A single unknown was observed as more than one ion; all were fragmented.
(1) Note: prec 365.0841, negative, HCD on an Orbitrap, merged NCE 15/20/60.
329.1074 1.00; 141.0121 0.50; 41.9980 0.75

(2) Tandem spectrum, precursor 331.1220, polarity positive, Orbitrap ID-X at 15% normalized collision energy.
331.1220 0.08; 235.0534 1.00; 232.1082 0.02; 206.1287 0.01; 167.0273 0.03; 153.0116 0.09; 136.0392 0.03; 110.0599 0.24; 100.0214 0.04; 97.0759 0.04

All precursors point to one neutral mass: 330.1147 from 365.0841 as [M+Cl]-; 330.1147 from 331.1220 as [M+H]+.
- Suggest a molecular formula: C16H18N4O2S
- Key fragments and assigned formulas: from the [M+H]+ precursor, 235.0534 C11H11N2O2S+; 153.0116 C6H5N2OS+; 110.0599 C6H8NO+; 100.0214 C4H6NS+; 97.0759 C5H9N2+
- 2D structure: Cc1cc(C)n(C(CNC(=O)Nc2cccs2)c2ccco2)n1
